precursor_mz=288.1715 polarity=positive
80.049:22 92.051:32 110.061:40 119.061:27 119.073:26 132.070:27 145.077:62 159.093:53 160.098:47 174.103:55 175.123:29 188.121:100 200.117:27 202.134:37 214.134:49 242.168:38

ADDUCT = [M+H]+
CANDIDATE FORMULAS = C14H26NO3P (-2.8 ppm), C16H21N3O2 (+2.9 ppm), C15H26ClNO2 (-3.4 ppm), C13H25ClF3N (+5.1 ppm), C11H19F2N7 (-9.7 ppm); 15 CHNOPSFCl formulas within 10 ppm
FORMULA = C16H21N3O2
PRECURSOR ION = C16H22N3O2+
FRAGMENTS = 242.168 C15H20N3+, 214.134 C13H16N3+, 202.134 C12H16N3+, 188.121 C11H14N3+, 174.103 C10H12N3+, 159.093 C10H11N2+, 145.077 C9H9N2+, 110.061 C6H8NO+
NAME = (3R)-1-(2,6-dicyclopropylpyrimidin-4-yl)piperidine-3-carboxylic acid
SMILES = O=C(O)C1CCCN(c2cc(C3CC3)nc(C3CC3)n2)C1
INSTRUMENT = Bruker timsTOF Pro 2
COLLISION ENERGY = 60 eV
CCS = 170.1
